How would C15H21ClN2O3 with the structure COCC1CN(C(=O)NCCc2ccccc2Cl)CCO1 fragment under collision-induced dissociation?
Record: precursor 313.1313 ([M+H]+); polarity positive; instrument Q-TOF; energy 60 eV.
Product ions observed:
70.065 [0.030](C4H8N+) 72.080 [0.064](C4H10N+) 74.060 [0.466](C3H8NO+)
77.038 [0.450](C6H5+) 80.050 [0.056](C5H6N+) 82.065 [0.116](C5H8N+)
100.076 [0.412](C5H10NO+) 102.046 [0.054](C8H6+) 103.054 [1.000](C8H7+)
132.101 [0.086](C6H14NO2+) 139.032 [0.146](C8H8Cl+)
CCS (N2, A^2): 165.3
